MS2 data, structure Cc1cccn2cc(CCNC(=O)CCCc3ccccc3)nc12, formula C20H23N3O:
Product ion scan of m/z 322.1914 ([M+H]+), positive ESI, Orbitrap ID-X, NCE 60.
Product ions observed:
91.0539(125)  129.0696(48)
147.0915(149)  159.0915(999)
176.1183(54)
